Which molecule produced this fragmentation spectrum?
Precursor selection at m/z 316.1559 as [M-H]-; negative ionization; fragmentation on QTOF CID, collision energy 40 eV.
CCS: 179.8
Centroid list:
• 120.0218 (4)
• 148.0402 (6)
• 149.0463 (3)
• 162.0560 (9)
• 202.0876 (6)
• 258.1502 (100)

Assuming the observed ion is [M-H]-, M is 316.1559 + 1.0073 = 317.1632 Da.
Exam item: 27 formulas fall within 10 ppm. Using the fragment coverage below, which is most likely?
C11H23N7O2S -0.7 ppm, 98%
C18H23NO4 +1.5 ppm, 98%
C8H21F2N7O4 +2.7 ppm, 95%
C11H20FN7O3 +6.3 ppm, 100%
Candidate C18H23NO4 preferred (+1.5 ppm, RDBE 8); candidates such as C11H20FN7O3 achieve the same coverage only with more heteroatom kinds.
How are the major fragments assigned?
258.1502 C16H20NO2-, loss of C2H2O2
202.0876 C12H12NO2-, loss of C6H10O2
162.0560 C9H8NO2-, loss of C9H14O2
148.0402 C8H6NO2-, loss of C10H16O2
120.0218 C7H4O2-, loss of C11H18NO2
Annotation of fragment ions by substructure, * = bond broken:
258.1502 *Oc1ccc(C(=O)N2CCCC(CC=CC)C2)cc1
202.0876 *Oc1ccc(C(=O)N2CCCC(*)C2)cc1
120.0218 *Oc1ccc(C(*)=O)cc1
Structure: CC=CCC1CCCN(C(=O)c2ccc(OCC(=O)O)cc2)C1 (C18H23NO4).
